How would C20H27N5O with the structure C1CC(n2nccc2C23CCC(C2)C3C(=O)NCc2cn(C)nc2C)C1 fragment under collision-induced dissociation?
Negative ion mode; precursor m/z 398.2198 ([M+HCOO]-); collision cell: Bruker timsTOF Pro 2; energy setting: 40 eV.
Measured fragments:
STRONG (over 30%): m/z 201.139 [C13H17N2-] 352.215 [C20H26N5O-]
MEDIUM (5 to 30%): m/z 147.093 [C9H11N2-]
WEAK (up to 5%): m/z 121.076 [C7H9N2-] 173.109 [C11H13N2-] 213.105 [C13H13N2O-]
CCS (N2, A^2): 198.5
